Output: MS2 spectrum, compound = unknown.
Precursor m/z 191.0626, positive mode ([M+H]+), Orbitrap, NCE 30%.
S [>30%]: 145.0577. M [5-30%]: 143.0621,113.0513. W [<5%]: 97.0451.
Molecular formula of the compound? C7H8F2N2O2. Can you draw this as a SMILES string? Cc1cc(C(F)F)n(CC(=O)O)n1.
